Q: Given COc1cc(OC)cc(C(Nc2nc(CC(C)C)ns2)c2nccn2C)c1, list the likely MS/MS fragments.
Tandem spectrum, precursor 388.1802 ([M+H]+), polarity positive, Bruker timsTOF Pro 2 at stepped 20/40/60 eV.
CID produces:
0-5%: 159.0919; 388.1807 [C19H26N5O2S+]
5-30%: 173.0714; 187.0868 [C11H11N2O+]; 201.0663; 215.0819 [C12H11N2O2+]
30-100%: 216.0898; 231.1134 [C13H15N2O2+]
CCS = 194.7
